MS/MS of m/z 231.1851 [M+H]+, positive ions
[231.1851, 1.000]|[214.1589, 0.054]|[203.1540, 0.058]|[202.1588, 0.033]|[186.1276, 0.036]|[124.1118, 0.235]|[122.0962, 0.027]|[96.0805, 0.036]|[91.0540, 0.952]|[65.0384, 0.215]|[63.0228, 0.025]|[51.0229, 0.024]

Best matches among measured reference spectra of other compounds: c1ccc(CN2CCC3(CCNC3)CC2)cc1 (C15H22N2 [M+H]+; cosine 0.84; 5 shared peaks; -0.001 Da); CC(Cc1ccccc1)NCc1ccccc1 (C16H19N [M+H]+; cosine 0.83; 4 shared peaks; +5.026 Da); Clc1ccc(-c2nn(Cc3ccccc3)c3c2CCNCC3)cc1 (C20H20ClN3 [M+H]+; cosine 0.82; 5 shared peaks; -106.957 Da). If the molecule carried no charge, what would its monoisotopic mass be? 230.1783. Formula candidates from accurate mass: C15H22N2 (-2.1 ppm). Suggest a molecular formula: C15H22N2. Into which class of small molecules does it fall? Organoheterocyclic compounds > Piperidines > Benzylpiperidines. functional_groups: secondary amine, tertiary amine, benzene ring, piperidine, pyrrolidine. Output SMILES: c1ccc(CN2CCCCC23CCNC3)cc1. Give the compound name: 6-benzyl-2,6-diazaspiro[4.5]decane. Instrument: Orbitrap ID-X, MSn scans merged into one pseudo-MS2. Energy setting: merged NCE 20/40/45/60.
